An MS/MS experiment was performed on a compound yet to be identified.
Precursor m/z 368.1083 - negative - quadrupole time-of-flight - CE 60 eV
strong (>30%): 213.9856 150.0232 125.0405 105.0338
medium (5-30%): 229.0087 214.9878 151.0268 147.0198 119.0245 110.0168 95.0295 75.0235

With [M-H]- as the ion type, we get M = 368.1083 + 1.0073 = 369.1156.
102 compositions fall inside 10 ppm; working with C16H20FN3O4S (-0.8 ppm; RDBE 8).
Assign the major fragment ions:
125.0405 C7H6FO-, loss of C9H13N3O3S
119.0245 C6H3N2O-, loss of C10H16FNO3S
105.0338 C7H5O-, loss of C9H14FN3O3S
95.0295 C6H4F-, loss of C10H15N3O4S
75.0235 C6H3-, loss of C10H16FN3O4S
Substructure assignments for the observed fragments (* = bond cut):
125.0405 *c1ccc(OC)cc1F
105.0338 *c1ccc(OC)cc1*
95.0295 *c1ccc(*)c(F)c1
With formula C16H20FN3O4S, the structure that explains the spectrum is COc1ccc(S(=O)(=O)Nc2nnc(CC3CCCCC3)o2)c(F)c1.
